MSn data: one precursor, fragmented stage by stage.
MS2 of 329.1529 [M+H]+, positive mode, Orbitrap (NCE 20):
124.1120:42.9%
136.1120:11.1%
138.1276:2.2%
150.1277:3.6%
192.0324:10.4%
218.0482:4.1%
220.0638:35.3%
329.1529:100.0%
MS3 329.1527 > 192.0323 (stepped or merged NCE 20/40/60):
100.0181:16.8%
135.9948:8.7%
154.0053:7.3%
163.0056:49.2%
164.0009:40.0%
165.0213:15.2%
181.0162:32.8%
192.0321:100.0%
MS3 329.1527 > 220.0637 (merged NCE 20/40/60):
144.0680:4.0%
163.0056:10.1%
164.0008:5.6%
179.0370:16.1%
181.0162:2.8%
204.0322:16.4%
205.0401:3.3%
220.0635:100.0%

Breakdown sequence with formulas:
C18H22ClN4+ -(C9H15N)-> C9H7ClN3+
C18H22ClN4+ -(C7H11N)-> C11H11ClN3+
Formula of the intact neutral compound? C18H21ClN4. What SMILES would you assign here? C1C2CCCC2CN1C1CN(c2cnc3cc(Cl)ccc3n2)C1.
